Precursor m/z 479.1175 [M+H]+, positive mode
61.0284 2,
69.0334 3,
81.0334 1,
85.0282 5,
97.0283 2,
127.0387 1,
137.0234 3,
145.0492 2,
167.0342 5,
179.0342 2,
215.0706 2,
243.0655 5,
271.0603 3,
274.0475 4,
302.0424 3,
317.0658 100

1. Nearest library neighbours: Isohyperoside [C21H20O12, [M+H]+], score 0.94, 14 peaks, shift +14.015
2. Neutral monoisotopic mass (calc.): 478.1111
3. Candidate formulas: C15H25ClF2N4O7S (+0.4 ppm), C21H23ClF4N2O2S (-0.6 ppm), C22H22O12 (-1.9 ppm), C14H25F6N2O5PS (-5.0 ppm); 224 CHNOPSFCl formulas within 5 ppm
4. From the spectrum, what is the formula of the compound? C22H22O12
5. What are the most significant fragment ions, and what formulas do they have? 317.0658 C16H13O7+, 243.0655 C14H11O4+, 85.0282 C4H5O2+
6. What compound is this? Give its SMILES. COc1cc(O)c2c(=O)c(OC3OC(CO)C(O)C(O)C3O)c(-c3ccc(O)c(O)c3)oc2c1
7. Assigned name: Rhamnetin 3-O-
8. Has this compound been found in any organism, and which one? Oxytropis strobilacea, Oxytropis racemosa
9. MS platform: Orbitrap ID-X
10. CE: merged NCE 15/20/60
